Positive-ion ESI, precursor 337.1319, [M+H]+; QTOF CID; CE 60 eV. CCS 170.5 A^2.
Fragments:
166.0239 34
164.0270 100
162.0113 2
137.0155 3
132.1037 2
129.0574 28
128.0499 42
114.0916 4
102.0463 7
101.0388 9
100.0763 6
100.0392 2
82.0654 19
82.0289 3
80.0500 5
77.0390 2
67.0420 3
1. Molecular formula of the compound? C17H21ClN2O3
2. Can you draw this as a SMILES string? C1(CO)CC(OC)CN1C(=O)CCn1ccc2cc(Cl)ccc21
